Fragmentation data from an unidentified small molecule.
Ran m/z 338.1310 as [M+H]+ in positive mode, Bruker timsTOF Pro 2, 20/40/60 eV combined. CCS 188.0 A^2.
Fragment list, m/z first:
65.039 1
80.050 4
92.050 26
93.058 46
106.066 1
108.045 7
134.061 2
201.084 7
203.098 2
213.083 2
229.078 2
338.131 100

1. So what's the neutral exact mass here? 337.1227
2. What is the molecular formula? C19H16FN3O2
3. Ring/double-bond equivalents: 13
4. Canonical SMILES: O=C(c1cc(C2CC2)no1)N(Cc1cccnc1)c1ccc(F)cc1
